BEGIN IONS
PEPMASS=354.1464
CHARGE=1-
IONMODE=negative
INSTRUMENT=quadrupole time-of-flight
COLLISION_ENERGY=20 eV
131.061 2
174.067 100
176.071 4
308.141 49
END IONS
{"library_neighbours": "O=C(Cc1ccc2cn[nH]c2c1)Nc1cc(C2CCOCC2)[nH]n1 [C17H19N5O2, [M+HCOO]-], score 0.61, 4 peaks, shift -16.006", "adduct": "[M+HCOO]-", "neutral_mass": "309.1477", "candidate_formulas": "C18H19N3O2 (+1.5 ppm), C8H17F2N9O2 (+2.8 ppm), C15H23ClF3N (+3.5 ppm); 26 CHNOPSFCl formulas within 10 ppm", "formula": "C18H19N3O2", "groups": "alcohol; nitrile; urea; benzene ring", "smiles": "N#Cc1cccc(CNC(=O)NC(CO)Cc2ccccc2)c1"}
